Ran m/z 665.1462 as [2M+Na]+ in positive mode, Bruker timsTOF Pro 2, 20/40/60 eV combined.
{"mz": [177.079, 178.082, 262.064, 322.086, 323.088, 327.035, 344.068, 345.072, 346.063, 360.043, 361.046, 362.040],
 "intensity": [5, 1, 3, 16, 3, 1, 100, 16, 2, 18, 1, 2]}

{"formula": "C14H15N3O4S"}
